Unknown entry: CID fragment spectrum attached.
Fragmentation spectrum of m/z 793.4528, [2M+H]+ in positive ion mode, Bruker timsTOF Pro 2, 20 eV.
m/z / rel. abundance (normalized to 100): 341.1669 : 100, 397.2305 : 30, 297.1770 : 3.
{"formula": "C21H30F2N2O3", "smiles": "CC(C)(C)OC(=O)NC1CCN(C(=O)CCc2cc(F)ccc2F)CC1(C)C", "name": "tert-butyl N-{1-[3-(2,5-difluorophenyl)propanoyl]-3,3-dimethylpiperidin-4-yl}carbamate"}
